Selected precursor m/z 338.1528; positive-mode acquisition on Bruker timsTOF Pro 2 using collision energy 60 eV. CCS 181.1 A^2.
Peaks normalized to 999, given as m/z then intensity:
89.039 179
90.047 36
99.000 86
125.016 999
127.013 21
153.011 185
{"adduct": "[M+H]+", "formula": "C18H24ClNO3", "smiles": "C1CN(C(=O)c2cccc(Cl)c2C)CCC12C(O)CC2OCC"}
